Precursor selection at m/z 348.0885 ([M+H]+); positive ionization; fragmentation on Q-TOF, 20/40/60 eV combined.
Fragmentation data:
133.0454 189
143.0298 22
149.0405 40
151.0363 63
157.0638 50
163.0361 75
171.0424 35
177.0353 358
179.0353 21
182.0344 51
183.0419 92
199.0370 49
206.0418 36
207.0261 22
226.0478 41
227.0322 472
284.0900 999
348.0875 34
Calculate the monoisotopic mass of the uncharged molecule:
347.0803
For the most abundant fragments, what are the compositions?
284.0900 C14H13F3NO2+; 183.0419 C10H6F3+; 182.0344 C10H5F3+; 163.0361 C7H6F3O+; 157.0638 C11H9O+
Which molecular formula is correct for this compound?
C15H16F3NO3S
IHD?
7
Annotated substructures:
amide, benzene ring, trifluoromethyl
Connectivity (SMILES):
CC(CS(C)=O)NC(=O)C1=Cc2ccccc2OC1C(F)(F)F
